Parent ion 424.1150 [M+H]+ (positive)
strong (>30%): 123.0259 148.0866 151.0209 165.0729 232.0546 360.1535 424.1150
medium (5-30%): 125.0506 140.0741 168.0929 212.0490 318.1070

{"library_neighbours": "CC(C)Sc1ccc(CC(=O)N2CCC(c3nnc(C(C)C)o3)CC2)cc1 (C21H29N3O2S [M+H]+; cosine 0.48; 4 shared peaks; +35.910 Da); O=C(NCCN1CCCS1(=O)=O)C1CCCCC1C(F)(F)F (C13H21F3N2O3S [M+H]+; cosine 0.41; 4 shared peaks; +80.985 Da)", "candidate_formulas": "C22H18F5NS (-0.7 ppm), C11H24ClFN5O7P (-2.0 ppm), C19H22FN3O3S2 (-2.2 ppm), C20H26NO3PS2 (-3.4 ppm); 109 CHNOPSFCl formulas within 5 ppm", "formula": "C19H22FN3O3S2", "fragments": "165.0729 C10H13S+, 151.0209 C8H7OS+, 123.0259 C7H7S+", "groups": "amide, aniline nitrogen, sulfonamide, thioether, benzene ring, aryl fluoride", "smiles": "c1(SC(C)C)ccc(CC(=O)Nc2cc3c(cc2F)N(C)S(=O)(=O)N3C)cc1", "instrument": "Orbitrap ID-X", "collision_energy": "stepped or merged NCE 20/30/60"}
